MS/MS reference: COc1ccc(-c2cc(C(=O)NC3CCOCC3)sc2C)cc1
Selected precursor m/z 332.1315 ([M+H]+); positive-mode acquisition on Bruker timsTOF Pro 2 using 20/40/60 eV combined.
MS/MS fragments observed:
131.050 ... 3%; 144.058 ... 2%; 146.074 ... 11%; 159.081 ... 15%; 160.035 ... 2% (C10H8S+); 171.027 ... 2% (C11H7S+); 172.035 ... 2% (C11H8S+); 188.030 ... 5% (C11H8OS+); 203.053 ... 5% (C12H11OS+); 216.025 ... 2% (C12H8O2S+); 231.048 ... 100% (C13H11O2S+); 332.132 ... 2% (C18H22NO3S+)
CCS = 186.1
